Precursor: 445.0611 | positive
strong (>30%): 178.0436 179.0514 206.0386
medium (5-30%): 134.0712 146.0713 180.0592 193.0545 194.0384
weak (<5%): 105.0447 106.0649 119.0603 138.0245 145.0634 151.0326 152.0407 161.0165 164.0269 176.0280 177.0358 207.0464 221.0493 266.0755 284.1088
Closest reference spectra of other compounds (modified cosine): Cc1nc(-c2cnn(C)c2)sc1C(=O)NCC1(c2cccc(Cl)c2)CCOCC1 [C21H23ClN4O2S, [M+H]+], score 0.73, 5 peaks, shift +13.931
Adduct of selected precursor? [M+H]+
Formula: C17H15F3N4O3S2
Peak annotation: 221.0493 C9H9N4OS+, 206.0386 C9H8N3OS+, 194.0384 C8H8N3OS+, 180.0592 C8H10N3S+
double_bond_equivalents: 11
Moieties: amide, sulfone, benzene ring, thiophene, trifluoromethyl
What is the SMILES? Cc1nnc2sc(C(=O)NCc3ccc(S(=O)(=O)C(F)(F)F)cc3)c(N)c2c1C
Instrument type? Orbitrap ID-X
CE: 60% (normalized)
